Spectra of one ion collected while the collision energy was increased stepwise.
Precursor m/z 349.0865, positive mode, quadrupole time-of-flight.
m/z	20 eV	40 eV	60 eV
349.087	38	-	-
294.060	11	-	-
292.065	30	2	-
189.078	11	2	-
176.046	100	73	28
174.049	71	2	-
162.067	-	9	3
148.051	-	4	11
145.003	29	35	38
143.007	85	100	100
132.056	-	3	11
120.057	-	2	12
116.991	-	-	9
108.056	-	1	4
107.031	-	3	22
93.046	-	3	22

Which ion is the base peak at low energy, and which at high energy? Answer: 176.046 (C8H6N3O2+) and 143.007 (C7H5ClF+), respectively.
Adduct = [M+H]+
Fragments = 176.046 C8H6N3O2+; 174.049 C8H10ClFN+; 148.051 C7H6N3O+; 143.007 C7H5ClF+; 107.031 C7H4F+
Formula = C16H14ClFN4O2
Smiles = c12cnn(C)c1ncc(C(=O)N(C)Cc1ccc(Cl)c(F)c1)c2O
